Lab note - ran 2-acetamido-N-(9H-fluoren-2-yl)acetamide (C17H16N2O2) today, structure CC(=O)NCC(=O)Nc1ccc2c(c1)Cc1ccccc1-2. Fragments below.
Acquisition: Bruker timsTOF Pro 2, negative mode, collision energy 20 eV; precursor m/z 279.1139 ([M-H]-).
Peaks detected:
279.114 ... 308 C17H15N2O2-
237.104 ... 999 C15H13N2O-
180.082 ... 441 C13H10N-
98.025 ... 80 C4H4NO2-
